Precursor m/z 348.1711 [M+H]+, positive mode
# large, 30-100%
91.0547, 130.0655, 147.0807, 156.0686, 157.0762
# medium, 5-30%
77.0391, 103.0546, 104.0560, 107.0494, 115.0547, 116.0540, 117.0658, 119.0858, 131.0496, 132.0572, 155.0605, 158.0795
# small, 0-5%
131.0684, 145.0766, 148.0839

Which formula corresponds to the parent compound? C21H21N3O2. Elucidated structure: COc1ccc2c(c1)C(C(=O)NCc1nccn1-c1ccccc1)CC2. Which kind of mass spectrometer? Bruker timsTOF Pro 2. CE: 60 eV. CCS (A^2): 183.6.
